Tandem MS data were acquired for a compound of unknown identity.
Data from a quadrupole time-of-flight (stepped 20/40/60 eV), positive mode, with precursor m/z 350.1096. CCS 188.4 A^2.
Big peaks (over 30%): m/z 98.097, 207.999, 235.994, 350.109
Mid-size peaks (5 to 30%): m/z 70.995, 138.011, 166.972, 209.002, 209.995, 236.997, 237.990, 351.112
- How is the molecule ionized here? [M+H]+
- State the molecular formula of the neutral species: C17H20ClN3OS
- Structural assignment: Cc1nc(-c2ccccc2Cl)sc1C(=O)NC1CCN(C)CC1
